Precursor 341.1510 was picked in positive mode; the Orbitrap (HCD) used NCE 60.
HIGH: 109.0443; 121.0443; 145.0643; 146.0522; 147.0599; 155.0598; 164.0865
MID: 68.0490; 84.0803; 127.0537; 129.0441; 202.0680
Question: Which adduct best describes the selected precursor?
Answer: [M+H]+
Question: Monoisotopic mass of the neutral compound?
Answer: 340.1448
Question: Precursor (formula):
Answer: C17H18FN6O+
Question: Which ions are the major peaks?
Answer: 164.0865 C10H11FN+, 121.0443 C8H6F+, 109.0443 C7H6F+, 68.0490 C4H6N+
Question: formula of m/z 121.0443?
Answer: C8H6F+
Question: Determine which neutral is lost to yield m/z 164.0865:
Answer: C7H7N5O
Question: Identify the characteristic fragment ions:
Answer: 109.0443 = fluorobenzyl
Question: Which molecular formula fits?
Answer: C17H17FN6O
Question: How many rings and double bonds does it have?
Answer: 12
Question: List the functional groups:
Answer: amide; benzene ring; pyrazole; aryl fluoride
Question: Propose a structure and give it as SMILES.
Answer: Cn1cc(-c2cn(C(C(=O)NC3CC3)c3ccc(F)cc3)nn2)cn1
